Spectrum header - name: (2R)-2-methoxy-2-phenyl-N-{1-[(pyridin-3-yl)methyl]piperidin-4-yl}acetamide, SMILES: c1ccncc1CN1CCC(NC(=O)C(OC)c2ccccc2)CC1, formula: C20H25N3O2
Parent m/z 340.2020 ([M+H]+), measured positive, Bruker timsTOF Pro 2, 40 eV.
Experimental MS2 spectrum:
+++ (over 30%): 92.0502 [C6H6N+] 173.1078 [C11H13N2+] 94.0659 [C6H8N+] 82.0659 [C5H8N+] 175.1234 [C11H15N2+]. ++ (5 to 30%): 147.0922 [C9H11N2+] 121.0654 [C8H9O+] 106.0659 [C7H8N+].
